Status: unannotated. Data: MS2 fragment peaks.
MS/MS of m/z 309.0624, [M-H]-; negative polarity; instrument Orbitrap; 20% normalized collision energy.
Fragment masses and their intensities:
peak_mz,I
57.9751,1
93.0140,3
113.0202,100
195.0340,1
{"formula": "C13H12F2N4OS", "smiles": "Cc1nnc(N2CC(NC(=O)c3c(F)cccc3F)C2)s1"}
